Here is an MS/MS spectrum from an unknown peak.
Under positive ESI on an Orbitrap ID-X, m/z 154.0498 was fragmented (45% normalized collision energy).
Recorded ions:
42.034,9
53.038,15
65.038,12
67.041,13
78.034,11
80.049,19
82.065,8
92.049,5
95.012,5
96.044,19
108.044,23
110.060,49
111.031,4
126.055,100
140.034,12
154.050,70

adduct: [M+H]+
neutral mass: 153.0426
formula: C7H7NO3
class: Pyridines and derivatives / Pyridinecarboxylic acids and derivatives
smiles: Cn1cc(C(=O)O)ccc1=O
